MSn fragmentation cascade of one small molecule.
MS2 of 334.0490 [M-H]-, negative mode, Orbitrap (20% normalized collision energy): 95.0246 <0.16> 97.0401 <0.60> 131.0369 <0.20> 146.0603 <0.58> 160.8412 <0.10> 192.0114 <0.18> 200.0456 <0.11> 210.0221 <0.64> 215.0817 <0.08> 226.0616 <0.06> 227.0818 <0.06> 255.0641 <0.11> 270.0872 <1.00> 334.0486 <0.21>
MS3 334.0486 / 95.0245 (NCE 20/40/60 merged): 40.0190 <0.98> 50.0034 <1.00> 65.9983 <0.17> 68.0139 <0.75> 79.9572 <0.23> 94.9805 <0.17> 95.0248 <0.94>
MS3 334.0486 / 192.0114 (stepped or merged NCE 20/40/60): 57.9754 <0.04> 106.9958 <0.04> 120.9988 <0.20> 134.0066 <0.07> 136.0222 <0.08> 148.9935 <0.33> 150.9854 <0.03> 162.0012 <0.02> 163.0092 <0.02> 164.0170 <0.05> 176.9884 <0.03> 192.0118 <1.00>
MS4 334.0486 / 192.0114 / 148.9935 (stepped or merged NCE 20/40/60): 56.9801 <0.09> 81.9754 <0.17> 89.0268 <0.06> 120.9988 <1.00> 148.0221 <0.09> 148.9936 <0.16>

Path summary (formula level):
C14H12N3O5S-, minus C10H9NO4S gives C4H3N2O-
C14H12N3O5S-, minus C5H6N2O3 gives C9H6NO2S-, minus C2H3O gives C7H3NOS-
1. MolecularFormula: C14H13N3O5S
2. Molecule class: Benzothiazines
3. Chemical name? isoxicam
4. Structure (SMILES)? Cc1cc(NC(=O)C2=C(O)c3ccccc3S(=O)(=O)N2C)no1
